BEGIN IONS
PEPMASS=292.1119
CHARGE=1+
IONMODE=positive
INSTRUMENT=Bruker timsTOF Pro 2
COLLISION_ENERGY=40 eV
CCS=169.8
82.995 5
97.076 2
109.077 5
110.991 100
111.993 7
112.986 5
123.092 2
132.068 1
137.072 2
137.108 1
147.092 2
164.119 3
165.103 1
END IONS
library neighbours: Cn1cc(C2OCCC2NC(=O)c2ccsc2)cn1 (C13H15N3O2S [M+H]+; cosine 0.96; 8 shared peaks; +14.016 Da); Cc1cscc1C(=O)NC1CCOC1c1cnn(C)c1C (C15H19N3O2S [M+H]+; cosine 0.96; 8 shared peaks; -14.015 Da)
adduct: [M+H]+
formula: C14H17N3O2S
fragments: 110.991 C5H3OS+, 109.077 C6H9N2+, 82.995 C4H3S+
smiles: Cc1c(C2OCCC2NC(=O)c2ccsc2)cnn1C
